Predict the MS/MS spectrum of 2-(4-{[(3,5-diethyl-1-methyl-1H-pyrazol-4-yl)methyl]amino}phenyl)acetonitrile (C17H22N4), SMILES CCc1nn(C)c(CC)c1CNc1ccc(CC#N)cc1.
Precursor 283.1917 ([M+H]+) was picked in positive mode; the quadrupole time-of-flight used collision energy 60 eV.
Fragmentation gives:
s (>30%) at m/z 123.0921 [C7H11N2+], 135.0923 [C8H11N2+], 136.0999 [C8H12N2+], 151.1237 [C9H15N2+].
m (5-30%) at m/z 80.0498, 82.0650, 83.0604, 89.0387 [C7H5+], 94.0653 [C6H8N+], 96.0810, 104.0498 [C7H6N+], 105.0571 [C7H7N+], 108.0683 [C6H8N2+], 109.0765 [C6H9N2+], 116.0500 [C8H6N+], 121.0766 [C7H9N2+], 122.0833 [C7H10N2+], 145.0766 [C9H9N2+].
